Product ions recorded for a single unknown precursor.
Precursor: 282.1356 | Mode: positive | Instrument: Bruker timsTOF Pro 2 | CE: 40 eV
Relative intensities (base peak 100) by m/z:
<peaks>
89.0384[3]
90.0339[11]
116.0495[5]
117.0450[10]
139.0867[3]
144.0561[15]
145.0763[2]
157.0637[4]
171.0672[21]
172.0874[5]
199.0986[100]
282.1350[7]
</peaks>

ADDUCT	[M+H]+
NEUTRAL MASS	281.1277
PRECURSOR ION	C15H16N5O+
FRAGMENTS	144.0561 C8H6N3+, 139.0867 C7H11N2O+, 117.0450 C7H5N2+, 90.0339 C6H4N+
FORMULA	C15H15N5O
RDBE	11
GROUPS	benzene ring; pyrimidine
SMILES	CCc1nc(C)cc(Oc2ccc(-n3cncn3)cc2)n1
NAME	2-ethyl-4-methyl-6-[4-(1H-1,2,4-triazol-1-yl)phenoxy]pyrimidine
